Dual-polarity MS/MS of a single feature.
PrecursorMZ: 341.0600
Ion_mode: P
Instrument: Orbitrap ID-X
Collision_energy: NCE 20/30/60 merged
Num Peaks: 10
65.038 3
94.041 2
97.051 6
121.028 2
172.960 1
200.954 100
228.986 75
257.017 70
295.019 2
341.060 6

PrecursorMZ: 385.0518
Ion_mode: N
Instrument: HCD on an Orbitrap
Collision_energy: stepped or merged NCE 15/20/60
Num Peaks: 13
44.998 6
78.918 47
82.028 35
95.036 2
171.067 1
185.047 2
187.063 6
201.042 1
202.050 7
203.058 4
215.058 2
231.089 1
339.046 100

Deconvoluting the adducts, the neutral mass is 340.0527 from 341.0600 as [M+H]+, 340.0536 from 385.0518 as [M+HCOO]-.
Formula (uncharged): C13H17BrN4O2. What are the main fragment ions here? from the [M+HCOO]- precursor, 339.046 C13H16BrN4O2-, 82.028 C2H2N4-, 78.918 Br-. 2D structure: CCOc1cc(CNc2ncn[nH]2)cc(Br)c1OCC.
